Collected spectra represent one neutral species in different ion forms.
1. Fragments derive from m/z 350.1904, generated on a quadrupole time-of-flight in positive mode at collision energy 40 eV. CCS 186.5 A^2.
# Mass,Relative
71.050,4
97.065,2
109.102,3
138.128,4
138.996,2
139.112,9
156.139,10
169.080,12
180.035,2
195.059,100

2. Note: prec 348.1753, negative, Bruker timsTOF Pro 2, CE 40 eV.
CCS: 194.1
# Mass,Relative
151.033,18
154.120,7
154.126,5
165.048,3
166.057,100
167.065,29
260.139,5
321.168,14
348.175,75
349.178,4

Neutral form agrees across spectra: 349.1831 from 350.1904 as [M+H]+; 349.1826 from 348.1753 as [M-H]-.
formula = C18H27N3O2S
fragments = from the [M+H]+ precursor, 195.059 C9H11N2OS+; 169.080 C8H13N2S+; 156.139 C9H18NO+; 139.112 C9H15O+; 71.050 C4H7O+
smiles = CC1(C)CCc2sc(NC(=O)N3CC(C)(C)C3C3CCCO3)nc21
